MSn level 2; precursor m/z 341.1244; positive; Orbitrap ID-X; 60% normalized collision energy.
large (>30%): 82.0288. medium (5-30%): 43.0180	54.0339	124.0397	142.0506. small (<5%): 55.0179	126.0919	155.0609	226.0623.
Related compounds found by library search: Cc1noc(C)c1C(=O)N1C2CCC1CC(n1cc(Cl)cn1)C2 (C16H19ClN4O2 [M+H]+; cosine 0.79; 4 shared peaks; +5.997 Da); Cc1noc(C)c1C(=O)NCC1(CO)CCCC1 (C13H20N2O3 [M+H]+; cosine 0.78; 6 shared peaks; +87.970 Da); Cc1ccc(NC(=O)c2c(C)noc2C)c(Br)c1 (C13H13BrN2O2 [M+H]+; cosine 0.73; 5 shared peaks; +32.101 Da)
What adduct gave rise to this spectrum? [M+H]+
What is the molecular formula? C17H16N4O4
Best-matching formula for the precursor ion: C17H17N4O4+
Tentative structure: Cc1noc(C)c1C(=O)Nc1cccc(-n2ncc(C(=O)O)c2C)c1
